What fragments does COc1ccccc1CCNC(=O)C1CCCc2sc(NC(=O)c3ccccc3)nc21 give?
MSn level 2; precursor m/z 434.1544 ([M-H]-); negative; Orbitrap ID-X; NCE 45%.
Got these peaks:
{"Mz": [57.9751, 136.0764, 137.0062, 145.0404, 229.0440, 257.0755, 434.1565],
 "y": [30, 4, 15, 4, 5, 100, 3],
 "ion": ["", "C8H10NO-", "", "", "C12H9N2OS-", "C14H13N2OS-", ""]}
